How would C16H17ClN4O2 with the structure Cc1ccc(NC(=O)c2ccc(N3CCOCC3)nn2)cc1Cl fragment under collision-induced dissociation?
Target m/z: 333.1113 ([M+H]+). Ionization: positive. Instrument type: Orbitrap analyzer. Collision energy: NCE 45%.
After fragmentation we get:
44.049 | 0.085 C2H6N+; 56.049 | 0.064 C3H6N+; 65.038 | 0.030; 79.029 | 0.037 C4H3N2+; 83.060 | 0.030; 86.060 | 0.081 C4H8NO+; 95.060 | 0.148; 120.056 | 0.055 C6H6N3+; 122.071 | 0.209 C6H8N3+; 123.055 | 0.033; 136.076 | 0.371 C8H10NO+; 140.026 | 0.397 C7H7ClN+; 164.071 | 0.621; 166.098 | 0.030 C8H12N3O+; 168.021 | 0.157 C8H7ClNO+; 192.077 | 0.047 C9H10N3O2+; 210.087 | 1.000; 289.085 | 0.378 C14H14ClN4O+; 315.101 | 0.050 C16H16ClN4O+; 333.111 | 0.720 C16H18ClN4O2+
